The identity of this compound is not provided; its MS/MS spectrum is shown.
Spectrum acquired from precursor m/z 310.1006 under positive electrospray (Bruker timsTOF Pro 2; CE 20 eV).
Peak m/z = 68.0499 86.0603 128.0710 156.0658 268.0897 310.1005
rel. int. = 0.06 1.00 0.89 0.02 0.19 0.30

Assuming [M+H]+, subtracting the adduct gives 310.1006 - 1.0073 = 309.0933 Da for the neutral.
Within 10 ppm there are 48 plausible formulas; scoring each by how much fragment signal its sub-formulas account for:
C11H14F3N3O4 -1.0 ppm, 100%
C9H19N5O3S2 +1.3 ppm, 100%
C14H13F2N3O3 +2.7 ppm, 100%
The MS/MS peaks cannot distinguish C14H13F2N3O3 from C11H14F3N3O4. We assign C14H13F2N3O3 (+2.7 ppm error, RDBE 9).
Fragment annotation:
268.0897 C12H12F2N3O2+, loss of ketene (C2H2O)
128.0710 C6H10NO2+, loss of C8H4F2N2O
86.0603 C4H8NO+, loss of C10H6F2N2O2
68.0499 C4H6N+, loss of C10H8F2N2O3
Match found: C14H13F2N3O3 / CC(=O)N1CC(O)CC1c1nc(-c2ccc(F)c(F)c2)no1
